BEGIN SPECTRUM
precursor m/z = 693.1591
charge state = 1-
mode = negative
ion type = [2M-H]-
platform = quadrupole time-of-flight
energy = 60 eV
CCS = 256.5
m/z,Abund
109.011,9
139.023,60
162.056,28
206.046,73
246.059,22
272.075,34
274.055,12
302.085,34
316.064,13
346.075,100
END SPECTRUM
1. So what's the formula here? C17H17NO5S
2. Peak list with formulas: 346.075 C17H16NO5S-, 316.064 C16H14NO4S-, 302.085 C16H16NO3S-, 272.075 C15H14NO2S-, 246.059 C13H12NO2S-, 206.046 C10H8NO4-, 162.056 C9H8NO2-, 139.023 C7H7OS-
3. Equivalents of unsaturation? 10
4. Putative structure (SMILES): c12cc(C(=O)Nc3cc(COC)cc(C(=O)O)c3)sc1CCOC2
